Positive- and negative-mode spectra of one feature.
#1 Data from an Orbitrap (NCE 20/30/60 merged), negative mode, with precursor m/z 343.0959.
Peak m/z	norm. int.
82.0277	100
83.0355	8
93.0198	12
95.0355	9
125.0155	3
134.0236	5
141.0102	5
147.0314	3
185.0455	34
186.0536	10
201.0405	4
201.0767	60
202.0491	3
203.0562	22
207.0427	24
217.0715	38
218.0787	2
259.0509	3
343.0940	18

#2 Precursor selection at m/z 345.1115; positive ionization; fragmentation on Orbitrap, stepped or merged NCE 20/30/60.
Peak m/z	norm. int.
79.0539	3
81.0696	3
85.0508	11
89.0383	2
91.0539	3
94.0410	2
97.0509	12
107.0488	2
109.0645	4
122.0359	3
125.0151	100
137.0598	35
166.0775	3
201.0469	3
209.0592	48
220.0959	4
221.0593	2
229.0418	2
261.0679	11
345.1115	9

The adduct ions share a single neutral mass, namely 344.1032 from 343.0959 as [M-H]-, 344.1042 from 345.1115 as [M+H]+.
1. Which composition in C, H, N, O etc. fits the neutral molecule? C17H17ClN4O2
2. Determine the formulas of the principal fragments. from the [M-H]- precursor, 217.0715 C10H9N4O2-, 203.0562 C9H7N4O2-, 201.0767 C10H9N4O-, 185.0455 C9H5N4O-, 82.0277 C2H2N4-
3. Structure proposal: n1cn[nH]c1NCc1cccc(OC)c1OCc1ccc(Cl)cc1
